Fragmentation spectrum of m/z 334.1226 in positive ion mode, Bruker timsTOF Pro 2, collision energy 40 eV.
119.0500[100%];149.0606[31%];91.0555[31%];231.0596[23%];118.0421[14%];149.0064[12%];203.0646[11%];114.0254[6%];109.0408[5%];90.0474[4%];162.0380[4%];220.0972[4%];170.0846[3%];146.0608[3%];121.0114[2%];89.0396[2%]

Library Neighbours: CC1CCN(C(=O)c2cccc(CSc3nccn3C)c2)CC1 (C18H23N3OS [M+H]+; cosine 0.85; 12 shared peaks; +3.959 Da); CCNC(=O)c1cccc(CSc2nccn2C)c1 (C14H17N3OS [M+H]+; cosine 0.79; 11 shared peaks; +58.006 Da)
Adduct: [M+H]+
Candidate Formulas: C16H19N3O3S (+1.8 ppm), C10H22Cl2FN5O2 (+5.6 ppm), C17H20NO4P (+7.0 ppm); 68 CHNOPSFCl formulas within 10 ppm
Formula: C16H19N3O3S
Precursor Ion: C16H20N3O3S+
Fragments: 231.0596 C12H11N2OS+, 203.0646 C11H11N2S+, 149.0064 C8H5OS+, 119.0500 C8H7O+, 91.0555 C7H7+
Diagnostic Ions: 91.0555 = benzyl/tropylium
Smiles: COC(=O)CCNC(=O)c1cccc(CSc2nccn2C)c1
